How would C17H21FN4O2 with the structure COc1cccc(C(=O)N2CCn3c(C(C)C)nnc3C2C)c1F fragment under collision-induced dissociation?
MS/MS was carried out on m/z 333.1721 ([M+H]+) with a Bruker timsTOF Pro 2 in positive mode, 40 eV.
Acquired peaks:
# Tall (30-100%)
138.1031 [C7H12N3+], 153.0353 [C8H6FO2+]
# Medium (5-30%)
123.0792, 125.0399 [C7H6FO+], 165.1139 [C8H13N4+], 196.0772 [C10H11FNO2+], 222.0927 [C12H13FNO2+], 333.1724 [C17H22FN4O2+]
# Short (0-5%)
95.0292 [C6H4F+], 96.0555 [C4H6N3+], 122.0721, 179.1293 [C9H15N4+]
CCS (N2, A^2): 179.9
